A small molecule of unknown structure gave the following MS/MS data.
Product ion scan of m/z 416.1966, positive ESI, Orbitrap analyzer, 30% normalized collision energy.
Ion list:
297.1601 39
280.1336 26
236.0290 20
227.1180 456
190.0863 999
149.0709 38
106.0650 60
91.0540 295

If [M+H]+ is correct, the neutral compound is 416.1966 - 1.0073 = 415.1893 Da.
At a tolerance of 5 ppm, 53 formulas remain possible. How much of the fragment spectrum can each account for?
C15H23F2N9O3 +0.3 ppm, 99%
C25H25N3O3 -0.6 ppm, 99%
C20H26ClN7O +1.4 ppm, 99%
Rather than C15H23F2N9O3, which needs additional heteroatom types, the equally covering C25H25N3O3 is selected (-0.6 ppm, RDBE 15).
Fragment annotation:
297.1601 C18H21N2O2+, loss of C7H5NO
227.1180 C14H15N2O+, loss of C11H11NO2
190.0863 C11H12NO2+, loss of C14H14N2O
149.0709 C8H9N2O+, loss of C17H17NO2
106.0650 C7H8N+, loss of C18H18N2O3
91.0540 C7H7+, loss of C18H19N3O3; benzyl/tropylium
Parts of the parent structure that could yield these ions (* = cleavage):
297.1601 *CC(CC(*)=O)NC(=O)N(Cc1ccccc1)c1ccccc1
227.1180 *NC(=O)N(Cc1ccccc1)c1ccccc1
190.0863 *C1CC(=O)N(c2ccc(OC)cc2)C1
91.0540 *Cc1ccccc1
Verdict: COc1ccc(N2CC(NC(=O)N(Cc3ccccc3)c3ccccc3)CC2=O)cc1 (formula C25H25N3O3).
